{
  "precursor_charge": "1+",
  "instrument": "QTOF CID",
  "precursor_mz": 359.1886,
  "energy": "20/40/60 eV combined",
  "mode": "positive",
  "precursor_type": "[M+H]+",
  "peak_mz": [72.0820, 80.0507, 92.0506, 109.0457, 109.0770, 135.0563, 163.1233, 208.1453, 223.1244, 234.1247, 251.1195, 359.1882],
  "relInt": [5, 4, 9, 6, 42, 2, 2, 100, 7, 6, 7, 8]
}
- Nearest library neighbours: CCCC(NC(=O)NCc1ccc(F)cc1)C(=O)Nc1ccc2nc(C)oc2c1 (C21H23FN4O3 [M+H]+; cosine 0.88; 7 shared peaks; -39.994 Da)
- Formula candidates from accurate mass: C19H23FN4O2 (+2.3 ppm), C15H31FO6S (-3.4 ppm), C9H21F3N10O2 (+3.4 ppm), C16H29F3O3S (+6.6 ppm); 61 CHNOPSFCl formulas within 10 ppm
- MolecularFormula: C19H23FN4O2
- Any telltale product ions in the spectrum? 109.0457 = fluorobenzyl
- Compound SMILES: Fc1ccc(CNC(=O)NC(CCC)C(=O)NCc2cccnc2)cc1
